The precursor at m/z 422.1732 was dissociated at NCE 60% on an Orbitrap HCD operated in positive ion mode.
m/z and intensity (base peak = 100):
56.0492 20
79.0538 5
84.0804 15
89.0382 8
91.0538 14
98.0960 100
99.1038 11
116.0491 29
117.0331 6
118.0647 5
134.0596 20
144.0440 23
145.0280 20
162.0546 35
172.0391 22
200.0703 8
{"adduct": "[M+H]+", "neutral_mass": "421.1671", "precursor_ion": "C20H28N3O5S+", "fragments": "99.1038 C6H13N+, 98.0960 C6H12N+, 91.0538 C7H7+, 84.0804 C5H10N+, 56.0492 C3H6N+", "diagnostic_ions": "84.0804 = tetrahydropyridinium (piperidine type)", "formula": "C20H27N3O5S", "rdbe": "9", "groups": "amide; methoxy; sulfonamide; benzene ring; piperidine", "smiles": "CCc1noc(NC(C)=O)c1-c1ccc(OC)c(S(=O)(=O)N2CCC(C)CC2)c1", "name": "N-(3-ETHYL-4-{4-METHOXY-3-[(4-METHYLPIPERIDIN-1-YL)SULFONYL]PHENYL}-1,2-OXAZOL-5-YL)ACETAMIDE"}
